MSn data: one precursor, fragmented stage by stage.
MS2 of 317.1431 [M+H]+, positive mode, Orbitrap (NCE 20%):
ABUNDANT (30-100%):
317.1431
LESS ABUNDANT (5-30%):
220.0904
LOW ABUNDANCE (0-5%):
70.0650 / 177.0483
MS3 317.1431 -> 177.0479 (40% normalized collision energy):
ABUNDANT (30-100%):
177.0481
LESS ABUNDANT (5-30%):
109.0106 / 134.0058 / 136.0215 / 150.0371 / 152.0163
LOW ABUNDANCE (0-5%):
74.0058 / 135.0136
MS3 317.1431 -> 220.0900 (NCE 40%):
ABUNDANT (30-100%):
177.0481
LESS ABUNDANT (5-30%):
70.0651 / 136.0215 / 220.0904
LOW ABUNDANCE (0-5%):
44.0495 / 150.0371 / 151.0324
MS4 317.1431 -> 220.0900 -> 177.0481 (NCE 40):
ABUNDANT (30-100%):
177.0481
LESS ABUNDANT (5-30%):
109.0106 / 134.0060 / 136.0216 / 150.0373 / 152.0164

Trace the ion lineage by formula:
C16H21N4OS+ -(C7H12N2O)-> C9H9N2S+
C16H21N4OS+ -(C5H7NO)-> C11H14N3S+ -(C2H5N)-> C9H9N2S+
{"formula": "C16H20N4OS", "smiles": "N1CCCC(N2CCN(c3nsc4ccccc34)CC2)C1=O"}
